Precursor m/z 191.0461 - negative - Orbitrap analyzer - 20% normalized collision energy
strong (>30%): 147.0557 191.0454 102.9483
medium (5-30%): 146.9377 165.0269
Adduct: [M-H]-
Formula: C9H8N2O3
Fragments: 147.0557 C8H7N2O-
Smiles: [nH]1c(=O)n(C)c2cc(C(=O)O)ccc12
